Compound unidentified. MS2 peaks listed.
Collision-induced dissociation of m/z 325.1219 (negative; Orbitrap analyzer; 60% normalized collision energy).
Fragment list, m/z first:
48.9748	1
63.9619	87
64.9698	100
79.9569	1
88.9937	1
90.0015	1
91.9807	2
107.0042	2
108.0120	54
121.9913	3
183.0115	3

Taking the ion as [M-H]-, the neutral mass is 325.1219 + 1.0073 = 326.1292 Da.
5 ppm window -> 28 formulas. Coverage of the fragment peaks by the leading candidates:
C10H23ClN6O2S 0.0 ppm, 99%
C9H23N6O3PS +0.6 ppm, 100%
C15H22N2O4S -2.6 ppm, 100%
C14H25F2O2PS +3.3 ppm, 74%
C13H21F3N2O2S +4.9 ppm, 97%
Tied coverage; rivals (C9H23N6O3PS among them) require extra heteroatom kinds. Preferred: C15H22N2O4S, -2.6 ppm, RDBE 6.
Product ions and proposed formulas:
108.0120 C2H6NO2S-, loss of C13H15NO2
64.9698 HO2S-, loss of C15H20N2O2
63.9619 O2S-, loss of C15H21N2O2
Product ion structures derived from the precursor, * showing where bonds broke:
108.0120 *S(=O)(=O)NCC
This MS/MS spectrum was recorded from CCNS(=O)(=O)C1CCN(C(C(=O)O)c2ccccc2C)C1, which has the formula C15H22N2O4S.
